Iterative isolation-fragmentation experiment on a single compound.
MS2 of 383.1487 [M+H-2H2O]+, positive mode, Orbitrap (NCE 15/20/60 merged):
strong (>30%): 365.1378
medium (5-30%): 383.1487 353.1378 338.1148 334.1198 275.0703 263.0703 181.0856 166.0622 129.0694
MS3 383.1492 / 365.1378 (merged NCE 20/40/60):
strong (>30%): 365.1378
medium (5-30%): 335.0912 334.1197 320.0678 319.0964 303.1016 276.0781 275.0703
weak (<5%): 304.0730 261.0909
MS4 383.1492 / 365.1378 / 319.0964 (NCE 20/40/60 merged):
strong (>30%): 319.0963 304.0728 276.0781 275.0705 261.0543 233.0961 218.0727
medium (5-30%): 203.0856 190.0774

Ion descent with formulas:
C22H23O6+, minus H2O gives C22H21O5+, minus C2H6O gives C20H15O4+
Q: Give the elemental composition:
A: C22H26O8
Q: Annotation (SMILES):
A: COc1cc(C2c3cc4c(cc3C(O)C(CO)C2CO)OCO4)cc(OC)c1OC
Q: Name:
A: Picropodophyllol
